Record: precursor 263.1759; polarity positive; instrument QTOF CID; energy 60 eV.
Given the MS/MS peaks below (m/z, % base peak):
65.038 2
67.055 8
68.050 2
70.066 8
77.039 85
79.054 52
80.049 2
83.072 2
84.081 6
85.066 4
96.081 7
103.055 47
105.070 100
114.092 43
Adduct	[M+H]+
Formula	C15H22N2O2
Smiles	CC(NC(=O)CN1CCCC1CO)c1ccccc1
